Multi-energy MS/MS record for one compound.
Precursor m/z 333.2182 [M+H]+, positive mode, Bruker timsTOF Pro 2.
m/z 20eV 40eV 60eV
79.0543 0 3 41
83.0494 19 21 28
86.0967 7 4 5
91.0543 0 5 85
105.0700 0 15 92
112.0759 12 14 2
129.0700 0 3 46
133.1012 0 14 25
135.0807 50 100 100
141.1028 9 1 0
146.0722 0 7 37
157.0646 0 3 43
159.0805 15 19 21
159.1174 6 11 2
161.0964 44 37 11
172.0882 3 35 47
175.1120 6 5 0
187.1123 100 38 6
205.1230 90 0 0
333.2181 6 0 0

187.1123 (C13H15O+) rules the low-energy spectrum, and 135.0807 (C9H11O+) rules the high-energy one.
Product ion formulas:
205.1230 C13H17O2+; 187.1123 C13H15O+; 172.0882 C12H12O+; 161.0964 C11H13O+; 159.1174 C12H15+; 159.0805 C11H11O+; 157.0646 C11H9O+; 146.0722 C10H10O+
Identify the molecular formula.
C19H28N2O3
Structure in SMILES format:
Cc1ccc(CNC(=O)N(C)C2CCC2)c(OCC2CCOC2)c1
